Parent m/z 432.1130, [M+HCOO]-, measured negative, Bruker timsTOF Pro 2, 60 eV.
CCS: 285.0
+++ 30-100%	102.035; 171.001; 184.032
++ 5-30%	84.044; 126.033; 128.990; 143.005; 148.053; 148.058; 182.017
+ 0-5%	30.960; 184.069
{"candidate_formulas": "C13H21N7O3S2 (+0.2 ppm), C20H19ClFN3O2 (-0.5 ppm), C15H22ClN5O3S (+4.2 ppm), C13H22FNO11 (-7.5 ppm); 128 CHNOPSFCl formulas within 10 ppm", "formula": "C20H19ClFN3O2", "fragments": "182.017 C9H6ClFN-; 148.058 C9H7FN-; 143.005 C7H5ClF-; 128.990 C6H3ClF-; 102.035 C7H4N-; 84.044 C4H6NO-", "smiles": "c1(Cl)cc(C2CN(C(=O)NC(C)c3cccc(C#N)c3)CCO2)ccc1F", "name": "2-(3-chloro-4-fluorophenyl)-N-[1-(3-cyanophenyl)ethyl]morpholine-4-carboxamide"}
